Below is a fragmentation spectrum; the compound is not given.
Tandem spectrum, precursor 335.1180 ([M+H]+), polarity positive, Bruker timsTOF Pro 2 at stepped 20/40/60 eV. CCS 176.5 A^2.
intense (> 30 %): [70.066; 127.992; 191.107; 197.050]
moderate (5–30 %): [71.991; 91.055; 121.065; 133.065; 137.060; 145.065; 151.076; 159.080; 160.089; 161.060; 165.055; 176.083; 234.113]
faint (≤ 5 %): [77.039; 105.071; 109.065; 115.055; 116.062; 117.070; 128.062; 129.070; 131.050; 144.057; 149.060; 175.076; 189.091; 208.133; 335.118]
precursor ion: C15H19N4O3S+
fragments: 234.113 C13H16NO3+; 197.050 C7H9N4OS+; 191.107 C12H15O2+; 161.060 C10H9O2+; 151.076 C9H11O2+; 127.992 C3H2N3OS+; 121.065 C8H9O+; 70.066 C4H8N+
diagnostic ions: 91.055 = benzyl/tropylium, 70.066 = pyrrolinium (proline/pyrrolidine immonium)
formula: C15H18N4O3S
groups: methoxy; urea; benzene ring; pyrrolidine
smiles: COc1ccc(C2CCCN2C(=O)Nc2cnns2)c(OC)c1
name: 2-(2,4-dimethoxyphenyl)-N-(1,2,3-thiadiazol-5-yl)pyrrolidine-1-carboxamide
